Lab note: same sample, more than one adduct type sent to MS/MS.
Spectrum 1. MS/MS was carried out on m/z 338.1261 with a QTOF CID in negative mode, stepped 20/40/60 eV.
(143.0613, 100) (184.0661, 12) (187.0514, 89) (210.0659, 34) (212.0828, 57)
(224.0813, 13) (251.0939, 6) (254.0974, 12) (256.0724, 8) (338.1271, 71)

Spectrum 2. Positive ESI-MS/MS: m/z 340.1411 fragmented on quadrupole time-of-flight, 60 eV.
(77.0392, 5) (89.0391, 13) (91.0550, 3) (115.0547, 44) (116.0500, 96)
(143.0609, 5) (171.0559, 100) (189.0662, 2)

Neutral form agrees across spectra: 339.1334 from 338.1261 as [M-H]-, 339.1338 from 340.1411 as [M+H]+.
- Elemental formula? C17H17N5O3
- Product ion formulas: from the [M+H]+ precursor, 171.0559 C10H7N2O+, 143.0609 C9H7N2+, 77.0392 C6H5+
- Proposed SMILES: Cc1noc(C2COCCN2C(=O)c2cc(-c3ccccc3)[nH]n2)n1
